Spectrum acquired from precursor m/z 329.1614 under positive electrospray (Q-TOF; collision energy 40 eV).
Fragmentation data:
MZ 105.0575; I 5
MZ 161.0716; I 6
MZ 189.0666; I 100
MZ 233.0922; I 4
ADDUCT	[M+H]+
FORMULA	C17H20N4O3
SMILES	O(CCn1nc(C)cc1C)C(=O)c1ccc(N2CCNC2=O)cc1
